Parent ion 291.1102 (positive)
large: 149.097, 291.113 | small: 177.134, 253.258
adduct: [M+Na]+
neutral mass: 268.1212
formula: C16H16N2O2
fragments: 149.097 C10H13O+
groups: nitrile, benzene ring, pyridine
smiles: CCCOc1ccc(Cn2cccc(C#N)c2=O)cc1
instrument: Bruker timsTOF Pro 2
collision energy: 20 eV
ccs: 185.2
